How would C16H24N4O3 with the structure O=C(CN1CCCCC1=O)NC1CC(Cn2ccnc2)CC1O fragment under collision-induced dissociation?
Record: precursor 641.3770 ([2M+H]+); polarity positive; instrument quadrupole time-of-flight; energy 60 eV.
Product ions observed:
	84.0808 : 9 [C5H10N+]
	112.0766 : 52 [C6H10NO+]
	140.0712 : 100 [C7H10NO2+]
	182.1291 : 38 [C9H16N3O+]
	321.1920 : 89 [C16H25N4O3+]
